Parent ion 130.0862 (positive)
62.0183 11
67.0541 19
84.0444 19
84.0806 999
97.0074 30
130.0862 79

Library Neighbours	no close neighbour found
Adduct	[M+H]+
Candidate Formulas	C6H11NO2 (-0.4 ppm)
Formula	C6H11NO2
Neutral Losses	CH2O2 (formic acid (or H2O + CO)) to 84.0806
Rdbe	2
Class	Organic acids and derivatives > Carboxylic acids and derivatives > Amino acids, peptides, and analogues
Smiles	NC1(C(=O)O)CCCC1
Name	cycloleucine
Instrument	Orbitrap ID-X
Collision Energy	20% (normalized)
